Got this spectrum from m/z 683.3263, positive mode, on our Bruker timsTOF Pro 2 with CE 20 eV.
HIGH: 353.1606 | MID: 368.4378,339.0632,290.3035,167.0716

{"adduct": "[2M+Na]+", "formula": "C17H22N4O3", "smiles": "CCC(C)n1ncc(NC(=O)NCc2cccc(C(=O)O)c2)c1C", "name": "3-[({[1-(butan-2-yl)-5-methyl-1H-pyrazol-4-yl]carbamoyl}amino)methyl]benzoic acid"}
